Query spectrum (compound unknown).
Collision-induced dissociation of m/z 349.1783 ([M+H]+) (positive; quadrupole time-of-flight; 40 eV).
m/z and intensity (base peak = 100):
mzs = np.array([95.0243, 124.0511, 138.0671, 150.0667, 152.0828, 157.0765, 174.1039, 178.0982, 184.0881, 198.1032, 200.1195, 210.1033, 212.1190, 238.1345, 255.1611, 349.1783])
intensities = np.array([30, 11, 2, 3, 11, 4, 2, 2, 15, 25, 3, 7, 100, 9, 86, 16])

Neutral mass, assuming [M+H]+: 349.1783 - 1.0073 = 348.1710 Da.
My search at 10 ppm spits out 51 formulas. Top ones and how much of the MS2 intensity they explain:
C16H21FN6O2 +0.1 ppm, 100%
C17H25N4O2P -1.4 ppm, 100%
C11H22ClFN10 +2.5 ppm, 99%
C19H20N6O +3.3 ppm, 100%
C16H24N6OS -6.3 ppm, 100%
Rather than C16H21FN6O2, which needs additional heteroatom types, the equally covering C19H20N6O is selected (+3.3 ppm, RDBE 13).
Working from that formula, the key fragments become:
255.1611 C15H19N4+, loss of C4H2N2O
212.1190 C13H14N3+, loss of C6H7N3O
198.1032 C12H12N3+, loss of C7H9N3O
184.0881 C11H10N3+, loss of C8H11N3O
95.0243 C4H3N2O+, loss of C15H18N4
Annotation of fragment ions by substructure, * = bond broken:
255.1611 *N1CCCN(c2ccc(-c3ccccc3)nn2)CC1
95.0243 *C(=O)c1cc[nH]n1
With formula C19H20N6O, the structure that explains the spectrum is O=C(c1cc[nH]n1)N1CCCN(c2ccc(-c3ccccc3)nn2)CC1.
